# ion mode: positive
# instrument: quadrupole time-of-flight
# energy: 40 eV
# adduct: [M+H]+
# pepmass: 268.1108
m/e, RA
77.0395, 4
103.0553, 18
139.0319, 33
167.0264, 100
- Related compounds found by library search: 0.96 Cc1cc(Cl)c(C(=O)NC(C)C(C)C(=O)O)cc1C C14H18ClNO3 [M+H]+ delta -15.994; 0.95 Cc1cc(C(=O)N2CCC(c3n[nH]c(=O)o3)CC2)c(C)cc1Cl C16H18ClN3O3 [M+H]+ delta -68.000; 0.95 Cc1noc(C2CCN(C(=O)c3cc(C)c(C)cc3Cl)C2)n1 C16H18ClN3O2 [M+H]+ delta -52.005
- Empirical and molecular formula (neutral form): C14H18ClNO2
- Putative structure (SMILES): Cc1cc(Cl)c(C(=O)N2CCCC2CO)cc1C
